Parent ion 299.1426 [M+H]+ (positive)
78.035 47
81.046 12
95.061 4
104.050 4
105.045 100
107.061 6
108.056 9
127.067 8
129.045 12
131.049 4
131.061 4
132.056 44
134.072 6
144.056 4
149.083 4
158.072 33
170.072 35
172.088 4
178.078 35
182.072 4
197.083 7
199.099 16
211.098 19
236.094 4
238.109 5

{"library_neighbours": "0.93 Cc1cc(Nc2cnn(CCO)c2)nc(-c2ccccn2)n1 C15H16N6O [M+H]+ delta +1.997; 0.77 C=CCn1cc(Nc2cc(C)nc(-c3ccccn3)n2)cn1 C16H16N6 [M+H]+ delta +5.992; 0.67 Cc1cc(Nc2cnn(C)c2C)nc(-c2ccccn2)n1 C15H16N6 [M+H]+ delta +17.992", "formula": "C15H15FN6", "smiles": "Cc1cc(Nc2cnn(CCF)c2)nc(-c2ccccn2)n1", "name": "N-[1-(2-fluoroethyl)-1H-pyrazol-4-yl]-6-methyl-2-(pyridin-2-yl)pyrimidin-4-amine", "instrument": "Bruker timsTOF Pro 2", "collision_energy": "60 eV"}
